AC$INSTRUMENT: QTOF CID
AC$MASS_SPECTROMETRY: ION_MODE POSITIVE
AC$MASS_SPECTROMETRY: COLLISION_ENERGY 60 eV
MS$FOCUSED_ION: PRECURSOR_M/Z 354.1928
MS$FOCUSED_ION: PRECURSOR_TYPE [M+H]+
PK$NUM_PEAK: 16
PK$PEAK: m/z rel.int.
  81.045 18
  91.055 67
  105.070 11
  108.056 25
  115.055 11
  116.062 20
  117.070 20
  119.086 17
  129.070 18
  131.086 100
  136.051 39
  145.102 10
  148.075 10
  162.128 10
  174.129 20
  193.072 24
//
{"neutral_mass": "353.1852", "precursor_ion": "C19H24N5O2+", "fragments": "193.072 C8H9N4O2+, 174.129 C12H16N+, 131.086 C10H11+, 129.070 C10H9+, 119.086 C9H11+, 117.070 C9H9+, 116.062 C9H8+, 91.055 C7H7+", "formula": "C19H23N5O2", "rdbe": "11", "groups": "tertiary amine, benzene ring, imidazole, pyrimidine", "name": "8-[(1,2,3,4,5,6-hexahydro-3-benzazocin-3-yl)methyl]-1,3-dimethyl-2,3,6,9-tetrahydro-1H-purine-2,6-dione", "smiles": "Cn1c(=O)c2nc(CN3CCCc4ccccc4CC3)[nH]c2n(C)c1=O"}
